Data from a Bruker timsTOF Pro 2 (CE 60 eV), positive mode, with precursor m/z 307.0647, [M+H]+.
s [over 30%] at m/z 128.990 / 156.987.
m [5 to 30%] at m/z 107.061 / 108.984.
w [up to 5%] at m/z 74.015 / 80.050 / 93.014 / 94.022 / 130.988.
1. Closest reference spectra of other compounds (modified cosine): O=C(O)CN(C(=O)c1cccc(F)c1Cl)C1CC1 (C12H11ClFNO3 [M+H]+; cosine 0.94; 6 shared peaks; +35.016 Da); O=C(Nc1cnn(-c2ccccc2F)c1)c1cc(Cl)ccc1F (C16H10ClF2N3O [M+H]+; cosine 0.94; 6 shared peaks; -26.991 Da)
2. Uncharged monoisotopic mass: 306.0571
3. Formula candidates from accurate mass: C16H10N4OS (-0.4 ppm), C15H12ClFN2O2 (+0.9 ppm), C8H9ClF2N8O (+6.0 ppm), C7H17Cl2FN6S (-7.3 ppm); 71 CHNOPSFCl formulas within 10 ppm
4. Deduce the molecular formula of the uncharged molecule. C15H12ClFN2O2
5. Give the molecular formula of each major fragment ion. 128.990 C6H3ClF+, 108.984 C6H2Cl+, 74.015 C6H2+
6. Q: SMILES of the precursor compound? CC(=O)Nc1ccc(NC(=O)c2c(F)cccc2Cl)cc1
